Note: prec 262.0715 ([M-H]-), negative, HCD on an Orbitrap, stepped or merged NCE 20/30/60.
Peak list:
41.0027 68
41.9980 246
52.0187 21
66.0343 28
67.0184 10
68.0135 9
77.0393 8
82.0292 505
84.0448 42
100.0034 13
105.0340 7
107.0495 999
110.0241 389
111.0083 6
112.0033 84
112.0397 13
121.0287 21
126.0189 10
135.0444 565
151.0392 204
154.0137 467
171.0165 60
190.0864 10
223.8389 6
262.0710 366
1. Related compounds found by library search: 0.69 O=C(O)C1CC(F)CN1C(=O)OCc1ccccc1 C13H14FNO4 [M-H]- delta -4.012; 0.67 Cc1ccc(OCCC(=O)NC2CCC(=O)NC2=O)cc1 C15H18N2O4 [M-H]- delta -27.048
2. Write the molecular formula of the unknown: C13H13NO5
3. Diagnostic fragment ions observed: 41.9980 = cyanate
4. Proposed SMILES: O=C(O)C1CCC(=O)N1C(=O)OCc1ccccc1
